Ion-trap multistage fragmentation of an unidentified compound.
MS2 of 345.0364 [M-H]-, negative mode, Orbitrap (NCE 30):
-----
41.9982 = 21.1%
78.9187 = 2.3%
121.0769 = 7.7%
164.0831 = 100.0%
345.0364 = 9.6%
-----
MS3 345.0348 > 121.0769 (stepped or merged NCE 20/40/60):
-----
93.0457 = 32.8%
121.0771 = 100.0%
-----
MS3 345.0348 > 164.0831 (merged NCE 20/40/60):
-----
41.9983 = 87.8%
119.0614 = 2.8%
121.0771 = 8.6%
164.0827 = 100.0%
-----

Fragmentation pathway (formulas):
C15H14BrN4O- -(C8H5BrN2O)-> C7H9N2-
C15H14BrN4O- -(C7H4BrN)-> C8H10N3O-
Composition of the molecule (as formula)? C15H15BrN4O. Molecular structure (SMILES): c1(Br)ccc(C=NNC(=O)c2n[nH]c3c2CCCC3)cc1.
